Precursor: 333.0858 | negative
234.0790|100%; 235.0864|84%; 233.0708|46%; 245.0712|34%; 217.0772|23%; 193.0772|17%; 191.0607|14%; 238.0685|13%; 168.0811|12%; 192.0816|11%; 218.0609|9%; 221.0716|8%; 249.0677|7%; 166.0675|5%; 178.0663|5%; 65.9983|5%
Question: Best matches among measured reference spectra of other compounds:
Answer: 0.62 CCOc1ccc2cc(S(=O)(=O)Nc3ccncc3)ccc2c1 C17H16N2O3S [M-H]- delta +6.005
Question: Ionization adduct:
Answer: [M-H]-
Question: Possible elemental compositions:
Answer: C17H13F3N2O2 (+0.5 ppm), C19H20ClFS (-8.2 ppm), C12H20ClN4O3P (-9.2 ppm); 92 CHNOPSFCl formulas within 10 ppm
Question: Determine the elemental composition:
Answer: C17H13F3N2O2
Question: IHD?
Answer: 11
Question: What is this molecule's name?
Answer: 6-phenyl-2-[(2,2,2-trifluoroethoxy)methyl]-3,4-dihydroquinazolin-4-one
Question: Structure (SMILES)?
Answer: [nH]1c(COCC(F)(F)F)nc2ccc(-c3ccccc3)cc2c1=O
Question: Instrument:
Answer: Bruker timsTOF Pro 2
Question: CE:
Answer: 60 eV
Question: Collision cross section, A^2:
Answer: 188.5
